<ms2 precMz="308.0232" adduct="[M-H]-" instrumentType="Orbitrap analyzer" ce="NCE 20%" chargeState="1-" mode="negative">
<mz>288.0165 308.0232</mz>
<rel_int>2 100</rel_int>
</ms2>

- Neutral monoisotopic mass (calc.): 309.0305
- What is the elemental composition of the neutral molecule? C11H13F2NO3S2
- In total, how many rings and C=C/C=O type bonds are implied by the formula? 5
- Tentative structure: S(=O)(=O)(NC(=O)C1CCCC(F)(F)C1)c1ccsc1
